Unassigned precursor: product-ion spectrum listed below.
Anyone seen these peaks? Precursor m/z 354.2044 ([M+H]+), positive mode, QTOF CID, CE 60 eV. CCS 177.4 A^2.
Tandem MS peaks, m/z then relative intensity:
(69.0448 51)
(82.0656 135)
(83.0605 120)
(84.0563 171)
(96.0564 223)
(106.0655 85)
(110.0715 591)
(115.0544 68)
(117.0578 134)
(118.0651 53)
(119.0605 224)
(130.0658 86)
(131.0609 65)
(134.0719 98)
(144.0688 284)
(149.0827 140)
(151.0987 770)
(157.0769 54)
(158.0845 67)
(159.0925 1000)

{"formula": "C18H23N7O", "name": "3,7-dimethyl-N-[2-(1-methyl-1H-indazol-3-yl)ethyl]-5H,6H,7H,8H-[1,2,4]triazolo[4,3-a]pyrazine-6-carboxamide", "smiles": "Cc1nnc2n1CC(C(=O)NCCc1nn(C)c3ccccc13)N(C)C2"}
